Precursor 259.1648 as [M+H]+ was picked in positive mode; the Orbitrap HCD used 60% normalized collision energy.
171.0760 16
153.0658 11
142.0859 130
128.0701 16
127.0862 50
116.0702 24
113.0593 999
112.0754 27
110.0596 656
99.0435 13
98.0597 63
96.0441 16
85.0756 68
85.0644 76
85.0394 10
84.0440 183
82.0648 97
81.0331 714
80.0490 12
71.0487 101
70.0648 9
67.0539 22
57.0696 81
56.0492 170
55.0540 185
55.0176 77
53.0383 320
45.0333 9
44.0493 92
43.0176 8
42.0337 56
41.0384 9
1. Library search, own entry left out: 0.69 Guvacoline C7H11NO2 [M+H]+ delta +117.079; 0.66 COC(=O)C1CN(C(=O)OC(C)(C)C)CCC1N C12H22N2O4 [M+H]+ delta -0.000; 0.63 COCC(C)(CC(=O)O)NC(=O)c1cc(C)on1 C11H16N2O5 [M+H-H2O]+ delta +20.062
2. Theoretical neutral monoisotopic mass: 258.1580
3. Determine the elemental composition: C12H22N2O4
4. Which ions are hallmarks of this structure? 57.0696 = butyl cation
5. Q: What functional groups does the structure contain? ester; methoxy; secondary amine; carbamate; piperidine
6. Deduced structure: COC(=O)C1CNCCC1NC(=O)OC(C)(C)C
7. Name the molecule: trans-4-Boc-Amino-piperidine-3-carboxylic acid methyl ester
